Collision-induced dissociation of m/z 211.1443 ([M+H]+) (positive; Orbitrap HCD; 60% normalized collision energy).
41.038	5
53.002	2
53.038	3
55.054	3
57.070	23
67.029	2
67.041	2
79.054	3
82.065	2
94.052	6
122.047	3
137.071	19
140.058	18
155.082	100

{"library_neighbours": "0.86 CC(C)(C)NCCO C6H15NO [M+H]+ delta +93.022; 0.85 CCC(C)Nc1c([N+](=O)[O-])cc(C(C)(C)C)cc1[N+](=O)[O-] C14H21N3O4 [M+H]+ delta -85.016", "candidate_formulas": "C11H18N2O2 (+0.9 ppm), C8H19FN2O3 (-4.5 ppm)", "formula": "C11H18N2O2", "fragments": "155.082 C7H11N2O2+, 137.071 C7H9N2O+, 57.070 C4H9+", "smiles": "CC(C)c1cc(C(=O)O)nn1C(C)(C)C"}
